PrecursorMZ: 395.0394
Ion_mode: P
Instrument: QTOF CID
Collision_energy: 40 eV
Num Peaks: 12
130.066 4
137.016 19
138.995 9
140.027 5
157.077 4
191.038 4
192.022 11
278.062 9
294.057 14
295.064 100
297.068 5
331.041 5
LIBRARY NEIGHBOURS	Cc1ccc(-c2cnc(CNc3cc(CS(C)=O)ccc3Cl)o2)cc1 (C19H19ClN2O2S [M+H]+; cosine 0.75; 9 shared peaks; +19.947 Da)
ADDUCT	[M+H]+
NEUTRAL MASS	394.0310
FORMULA	C18H16Cl2N2O2S
FRAGMENTS	331.041 C17H13Cl2N2O+, 295.064 C17H12ClN2O+, 192.022 C10H7ClNO+, 191.038 C10H8ClN2+, 140.027 C7H7ClN+, 130.066 C9H8N+
GROUPS	aniline nitrogen; benzene ring; aryl chloride
SMILES	CS(=O)Cc1ccc(Cl)c(NCc2ncc(-c3cccc(Cl)c3)o2)c1
NAME	2-chloro-N-{[5-(3-chlorophenyl)-1,3-oxazol-2-yl]methyl}-5-(methanesulfinylmethyl)aniline
